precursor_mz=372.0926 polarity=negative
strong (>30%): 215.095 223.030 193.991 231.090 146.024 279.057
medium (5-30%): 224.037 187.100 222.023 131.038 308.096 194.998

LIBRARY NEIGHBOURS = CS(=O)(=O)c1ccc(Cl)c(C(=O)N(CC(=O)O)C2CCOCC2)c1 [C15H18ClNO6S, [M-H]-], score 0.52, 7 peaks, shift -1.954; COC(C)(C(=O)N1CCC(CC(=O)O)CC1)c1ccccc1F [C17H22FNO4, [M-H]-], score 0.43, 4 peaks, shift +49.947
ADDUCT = [M-H]-
FORMULA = C16H20FNO6S
SMILES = CCS(=O)(=O)c1ccc(F)c(C(=O)N(CC(=O)O)C2CCOCC2)c1
INSTRUMENT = Bruker timsTOF Pro 2
COLLISION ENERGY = 40 eV
CCS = 180.7
